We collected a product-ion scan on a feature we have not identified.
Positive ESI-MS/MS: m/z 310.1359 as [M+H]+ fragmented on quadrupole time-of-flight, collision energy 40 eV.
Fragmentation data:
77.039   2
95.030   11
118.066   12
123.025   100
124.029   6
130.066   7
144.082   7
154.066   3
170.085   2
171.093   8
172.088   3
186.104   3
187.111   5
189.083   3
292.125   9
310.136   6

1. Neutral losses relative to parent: H2O (water) to 292.125
2. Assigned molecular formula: C18H16FN3O
3. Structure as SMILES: Cc1nn(-c2ccccc2)c(C)c1NC(=O)c1ccccc1F
